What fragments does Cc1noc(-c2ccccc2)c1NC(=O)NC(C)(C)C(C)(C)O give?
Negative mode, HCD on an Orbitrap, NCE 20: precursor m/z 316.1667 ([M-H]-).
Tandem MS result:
MID [5-30%]	131.037; 132.045; 316.166 [C17H22N3O3-]; 173.071 [C10H9N2O-]; 41.998 [CNO-]; 275.140
HIGH [30-100%]	142.087 [C7H12NO2-]
